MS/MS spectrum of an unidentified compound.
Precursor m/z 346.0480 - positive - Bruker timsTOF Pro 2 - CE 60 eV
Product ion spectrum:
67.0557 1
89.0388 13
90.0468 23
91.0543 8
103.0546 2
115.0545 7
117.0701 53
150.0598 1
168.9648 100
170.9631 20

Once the [M+H]+ adduct is accounted for, M = 346.0480 - 1.0073 = 345.0407 Da.
Elemental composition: C14H20BrNO2S, +2.6 ppm, RDBE 5.
Going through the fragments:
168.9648 C7H6Br+, loss of C7H15NO2S
117.0701 C9H9+, loss of C5H12BrNO2S
115.0545 C9H7+, loss of C5H14BrNO2S
91.0543 C7H7+, loss of C7H14BrNO2S; benzyl/tropylium
90.0468 C7H6+, loss of C7H15BrNO2S
89.0388 C7H5+, loss of C7H16BrNO2S
ID: CC(Cc1ccc(Br)cc1)NCC1CCCS1(=O)=O  FORMULA: C14H20BrNO2S
